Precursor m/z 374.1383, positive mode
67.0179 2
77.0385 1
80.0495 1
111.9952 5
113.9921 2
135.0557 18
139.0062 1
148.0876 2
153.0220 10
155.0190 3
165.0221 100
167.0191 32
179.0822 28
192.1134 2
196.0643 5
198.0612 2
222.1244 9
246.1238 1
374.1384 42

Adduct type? [M+H]+. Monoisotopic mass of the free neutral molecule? 373.1306. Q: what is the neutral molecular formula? C18H20ClN5O2. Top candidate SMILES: CC1Cc2c(C(=O)N(C)Cc3cnc4ccc(Cl)cn34)n[nH]c2C(C)O1. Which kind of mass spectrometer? Bruker timsTOF Pro 2. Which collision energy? stepped 20/40/60 eV. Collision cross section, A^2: 192.1.
